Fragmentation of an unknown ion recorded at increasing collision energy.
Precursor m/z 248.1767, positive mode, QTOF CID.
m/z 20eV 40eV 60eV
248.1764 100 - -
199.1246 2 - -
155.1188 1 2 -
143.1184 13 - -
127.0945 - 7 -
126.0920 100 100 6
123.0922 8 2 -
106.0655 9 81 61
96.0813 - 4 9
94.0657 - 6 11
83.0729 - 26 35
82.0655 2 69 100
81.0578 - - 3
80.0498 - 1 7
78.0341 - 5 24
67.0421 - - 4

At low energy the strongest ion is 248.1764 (C14H22N3O+), but at high energy 82.0655 (C5H8N+) outgrows it.
Precursor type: [M+H]+. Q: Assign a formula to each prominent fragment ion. 143.1184 C7H15N2O+; 126.0920 C7H12NO+; 106.0655 C7H8N+; 94.0657 C6H8N+; 83.0729 C5H9N+; 82.0655 C5H8N+; 78.0341 C5H4N+. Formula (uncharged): C14H21N3O. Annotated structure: CN1CCC(CC(=O)NCCc2ccccn2)C1.
